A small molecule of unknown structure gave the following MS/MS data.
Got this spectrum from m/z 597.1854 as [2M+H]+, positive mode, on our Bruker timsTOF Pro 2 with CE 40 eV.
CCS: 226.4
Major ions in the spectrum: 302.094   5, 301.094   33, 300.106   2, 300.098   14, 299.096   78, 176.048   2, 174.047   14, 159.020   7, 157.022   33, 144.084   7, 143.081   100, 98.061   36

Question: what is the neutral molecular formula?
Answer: C14H16ClFN2O2
Question: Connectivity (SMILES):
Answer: CC(NC(=O)C1CCCC(=O)N1)c1cccc(Cl)c1F
Question: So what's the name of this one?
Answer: (2R)-N-[(1R)-1-(3-chloro-2-fluorophenyl)ethyl]-6-oxopiperidine-2-carboxamide
